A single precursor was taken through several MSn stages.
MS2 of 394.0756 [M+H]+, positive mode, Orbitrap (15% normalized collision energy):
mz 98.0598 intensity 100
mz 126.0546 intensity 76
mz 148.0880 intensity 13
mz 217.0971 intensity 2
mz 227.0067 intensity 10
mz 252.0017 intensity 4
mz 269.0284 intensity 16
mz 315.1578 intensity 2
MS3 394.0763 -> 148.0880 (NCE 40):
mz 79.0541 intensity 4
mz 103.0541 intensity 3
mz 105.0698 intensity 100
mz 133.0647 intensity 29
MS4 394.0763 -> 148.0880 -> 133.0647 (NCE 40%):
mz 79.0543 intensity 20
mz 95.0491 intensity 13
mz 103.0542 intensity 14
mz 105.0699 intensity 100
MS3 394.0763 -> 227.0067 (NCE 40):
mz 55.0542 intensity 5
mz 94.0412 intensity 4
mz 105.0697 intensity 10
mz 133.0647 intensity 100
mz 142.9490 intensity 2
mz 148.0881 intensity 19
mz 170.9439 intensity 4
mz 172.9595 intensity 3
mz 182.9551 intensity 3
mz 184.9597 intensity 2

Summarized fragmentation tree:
C17H21BrN3O3+ -(C7H9BrN3O2)-> C10H12O+ -(CH3)-> C9H9O+
C17H21BrN3O3+ -(C7H9N3O2)-> C10H12BrO+
FORMULA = C17H20BrN3O3
SMILES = CC(C)C(Oc1ccc(Br)cc1)c1noc(CN2CCCC2=O)n1
